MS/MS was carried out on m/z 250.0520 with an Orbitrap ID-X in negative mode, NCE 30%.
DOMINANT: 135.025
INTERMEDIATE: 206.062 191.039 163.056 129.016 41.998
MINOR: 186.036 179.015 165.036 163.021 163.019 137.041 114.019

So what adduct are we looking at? [M-H]-. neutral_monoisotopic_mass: 251.0594. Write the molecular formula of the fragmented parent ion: C12H9FNO4-. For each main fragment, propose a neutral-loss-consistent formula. 206.062 C11H9FNO2-, 191.039 C10H6FNO2-, 135.025 C8H4FO-, 41.998 CNO-. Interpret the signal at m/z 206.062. C11H9FNO2-. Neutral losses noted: CO2 (carbon dioxide) to 206.062. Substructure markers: 41.998 = cyanate. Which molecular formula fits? C12H10FNO4. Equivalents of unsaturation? 8. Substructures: carboxylic acid, amide, benzene ring, furan, aryl fluoride. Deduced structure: C(C)(NC(=O)c1cc2cc(F)ccc2o1)C(=O)O.
